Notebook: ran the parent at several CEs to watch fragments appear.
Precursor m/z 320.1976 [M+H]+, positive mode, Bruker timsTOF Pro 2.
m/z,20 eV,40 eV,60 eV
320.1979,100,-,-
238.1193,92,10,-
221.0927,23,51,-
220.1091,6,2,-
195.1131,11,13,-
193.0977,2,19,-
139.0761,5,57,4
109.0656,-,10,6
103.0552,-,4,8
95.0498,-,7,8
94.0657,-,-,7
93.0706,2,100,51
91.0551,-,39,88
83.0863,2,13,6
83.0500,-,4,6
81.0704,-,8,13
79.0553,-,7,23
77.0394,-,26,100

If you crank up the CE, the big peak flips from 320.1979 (C17H26N3O3+) to 77.0394 (C6H5+).
Identify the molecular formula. C17H25N3O3
Please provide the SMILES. O=C(Cc1noc(C2CC23CCOCC3)n1)NC1CCCCC1
